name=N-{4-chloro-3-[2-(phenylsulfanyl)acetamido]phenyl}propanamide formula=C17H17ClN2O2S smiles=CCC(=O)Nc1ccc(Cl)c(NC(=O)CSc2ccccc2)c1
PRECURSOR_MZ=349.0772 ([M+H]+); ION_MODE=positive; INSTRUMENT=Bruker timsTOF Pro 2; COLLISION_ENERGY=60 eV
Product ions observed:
MZ	I
77.039	6
80.051	5
107.061	9
108.069	100
109.053	3
123.027	29
143.038	37
155.038	3
Collision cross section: 182.1
